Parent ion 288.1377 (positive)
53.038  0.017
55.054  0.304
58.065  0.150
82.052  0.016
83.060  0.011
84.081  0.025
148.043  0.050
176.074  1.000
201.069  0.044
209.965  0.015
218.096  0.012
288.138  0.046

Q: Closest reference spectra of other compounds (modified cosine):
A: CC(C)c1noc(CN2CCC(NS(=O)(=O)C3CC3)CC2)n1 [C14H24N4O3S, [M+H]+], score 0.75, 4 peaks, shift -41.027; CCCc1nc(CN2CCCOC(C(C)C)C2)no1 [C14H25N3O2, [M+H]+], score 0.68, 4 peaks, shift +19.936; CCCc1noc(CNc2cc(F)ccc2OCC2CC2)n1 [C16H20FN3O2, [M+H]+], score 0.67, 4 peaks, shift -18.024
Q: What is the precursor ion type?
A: [M+H]+
Q: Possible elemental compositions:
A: C12H21N3O3S (+0.2 ppm), C20H17NO (-2.1 ppm), C12H19ClFN5 (-3.1 ppm); 14 CHNOPSFCl formulas within 5 ppm
Q: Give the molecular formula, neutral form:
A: C12H21N3O3S
Q: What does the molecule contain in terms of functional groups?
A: sulfone; tertiary amine
Q: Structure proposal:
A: CCCc1nc(CN(CC)C2CCS(=O)(=O)C2)no1
Q: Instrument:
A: Orbitrap ID-X, MSn scans merged into one pseudo-MS2
Q: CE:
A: stepped or merged NCE 15/20/40/60
